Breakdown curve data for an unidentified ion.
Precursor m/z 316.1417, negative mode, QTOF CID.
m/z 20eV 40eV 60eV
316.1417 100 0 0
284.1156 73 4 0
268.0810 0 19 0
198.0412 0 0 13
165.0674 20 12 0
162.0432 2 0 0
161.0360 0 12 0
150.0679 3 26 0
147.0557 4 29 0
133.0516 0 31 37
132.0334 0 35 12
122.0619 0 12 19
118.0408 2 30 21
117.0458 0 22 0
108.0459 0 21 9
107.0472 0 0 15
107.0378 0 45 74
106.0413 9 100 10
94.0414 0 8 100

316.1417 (C15H18N5O3-) dominates at low energy and 94.0414 (C4H4N3-) at high energy.
1. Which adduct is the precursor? [M-H]-
2. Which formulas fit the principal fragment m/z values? 284.1156 C14H14N5O2-, 165.0674 C8H9N2O2-, 161.0360 C8H5N2O2-, 150.0679 C7H8N3O-, 147.0557 C8H7N2O-, 133.0516 C6H5N4-, 122.0619 C7H8NO-, 118.0408 C6H4N3-
3. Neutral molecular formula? C15H19N5O3
4. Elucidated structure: Cc1cc(C(=O)N2CC(OC)CC2c2ncn[nH]2)cc(OC)n1
